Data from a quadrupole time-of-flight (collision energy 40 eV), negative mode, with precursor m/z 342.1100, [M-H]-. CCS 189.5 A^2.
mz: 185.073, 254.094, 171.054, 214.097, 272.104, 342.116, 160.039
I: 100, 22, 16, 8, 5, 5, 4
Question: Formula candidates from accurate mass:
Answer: C13H13F4N7 (+1.2 ppm), C17H17N3O5 (+1.3 ppm), C10H14F5N7O (-2.1 ppm); 71 CHNOPSFCl formulas within 10 ppm
Question: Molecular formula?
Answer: C17H17N3O5
Question: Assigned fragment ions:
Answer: 272.104 C14H14N3O3-; 254.094 C14H12N3O2-; 214.097 C12H12N3O-; 185.073 C11H9N2O-; 171.054 C10H7N2O-; 160.039 C9H6NO2-
Question: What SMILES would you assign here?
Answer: O=C(c1ccc(-c2nc(C3CC3)no2)cc1)N1CCOC(C(=O)O)C1
